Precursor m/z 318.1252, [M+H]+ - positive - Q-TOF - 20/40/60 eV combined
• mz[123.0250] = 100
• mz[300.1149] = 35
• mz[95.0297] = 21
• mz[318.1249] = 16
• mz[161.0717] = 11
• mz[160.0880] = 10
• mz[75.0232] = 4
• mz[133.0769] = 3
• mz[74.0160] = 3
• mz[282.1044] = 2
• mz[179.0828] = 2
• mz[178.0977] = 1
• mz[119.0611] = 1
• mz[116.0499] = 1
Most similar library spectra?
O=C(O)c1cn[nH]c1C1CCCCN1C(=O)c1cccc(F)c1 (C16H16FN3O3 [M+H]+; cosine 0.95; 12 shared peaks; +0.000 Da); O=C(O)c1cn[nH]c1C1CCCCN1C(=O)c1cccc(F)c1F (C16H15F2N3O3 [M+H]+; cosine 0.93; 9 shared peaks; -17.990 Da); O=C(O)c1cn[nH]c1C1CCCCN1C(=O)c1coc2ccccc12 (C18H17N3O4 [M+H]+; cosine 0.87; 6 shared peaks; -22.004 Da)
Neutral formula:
C16H16FN3O3
Structure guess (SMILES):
O=C(O)c1cn[nH]c1C1CCCCN1C(=O)c1ccccc1F
